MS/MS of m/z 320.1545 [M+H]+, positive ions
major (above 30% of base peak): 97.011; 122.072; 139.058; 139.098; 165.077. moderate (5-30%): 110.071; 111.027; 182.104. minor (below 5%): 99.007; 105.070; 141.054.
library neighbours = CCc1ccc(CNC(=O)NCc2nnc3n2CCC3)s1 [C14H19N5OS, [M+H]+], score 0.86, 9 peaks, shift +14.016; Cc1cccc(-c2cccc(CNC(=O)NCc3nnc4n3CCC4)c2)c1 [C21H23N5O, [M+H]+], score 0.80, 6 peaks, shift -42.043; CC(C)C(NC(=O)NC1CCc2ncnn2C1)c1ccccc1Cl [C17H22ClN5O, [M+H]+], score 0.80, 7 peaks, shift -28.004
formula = C15H21N5OS
smiles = C(C)(C)C(NC(=O)NCc1nnc2n1CCC2)c1cccs1
name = 1-[2-methyl-1-(thiophen-2-yl)propyl]-3-({5H,6H,7H-pyrrolo[2,1-c][1,2,4]triazol-3-yl}methyl)urea
instrument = Bruker timsTOF Pro 2
collision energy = 40 eV
ccs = 176.4
